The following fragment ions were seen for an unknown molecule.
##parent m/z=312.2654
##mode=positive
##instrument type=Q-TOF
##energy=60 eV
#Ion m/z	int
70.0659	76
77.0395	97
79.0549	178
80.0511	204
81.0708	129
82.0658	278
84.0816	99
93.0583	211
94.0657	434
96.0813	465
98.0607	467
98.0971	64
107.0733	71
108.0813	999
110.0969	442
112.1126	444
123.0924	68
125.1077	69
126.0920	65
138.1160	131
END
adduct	[M+H]+
neutral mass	311.2573
precursor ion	C17H34N3O2+
fragments	108.0813 C7H10N+, 98.0607 C5H8NO+, 96.0813 C6H10N+
formula	C17H33N3O2
rdbe	3
groups	amide, alcohol, tertiary amine, piperidine
smiles	CN(C)CC1(O)CCN(CC(=O)NCC2CCCCC2)CC1
